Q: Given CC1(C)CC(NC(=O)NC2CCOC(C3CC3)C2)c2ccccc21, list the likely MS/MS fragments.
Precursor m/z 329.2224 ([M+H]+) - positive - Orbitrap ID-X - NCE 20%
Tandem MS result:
(55.0542,32) C4H7+
(56.0494,55) C3H6N+
(61.0396,130) CH5N2O+
(74.0599,1000) C3H8NO+
(79.0541,723) C6H7+
(81.0698,312) C6H9+
(83.0490,84) C5H7O+
(91.0541,21) C7H7+
(97.1011,27) C7H13+
(105.0698,29) C8H9+
(107.0854,639) C8H11+
(125.0960,193) C8H13O+
(142.1226,230) C8H16NO+
(145.1012,238) C11H13+
(185.1285,48) C9H17N2O2+
(205.1337,516) C12H17N2O+
(261.1600,31) C15H21N2O2+
(329.2225,416) C20H29N2O2+
